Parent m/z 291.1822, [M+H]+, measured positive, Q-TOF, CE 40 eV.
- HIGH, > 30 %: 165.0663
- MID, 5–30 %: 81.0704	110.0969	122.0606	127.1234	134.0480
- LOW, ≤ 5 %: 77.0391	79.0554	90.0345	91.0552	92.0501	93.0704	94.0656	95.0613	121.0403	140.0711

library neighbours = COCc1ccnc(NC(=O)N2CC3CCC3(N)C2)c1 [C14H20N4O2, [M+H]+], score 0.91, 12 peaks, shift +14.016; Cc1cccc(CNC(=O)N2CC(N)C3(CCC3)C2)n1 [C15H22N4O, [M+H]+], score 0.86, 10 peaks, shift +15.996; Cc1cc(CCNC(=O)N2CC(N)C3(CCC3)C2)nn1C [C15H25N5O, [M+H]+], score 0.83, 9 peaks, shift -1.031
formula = C15H22N4O2
groups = methoxy; primary amine; urea; pyridine; pyrrolidine
smiles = COCc1ccnc(NC(=O)N2CC(N)C3(CCC3)C2)c1
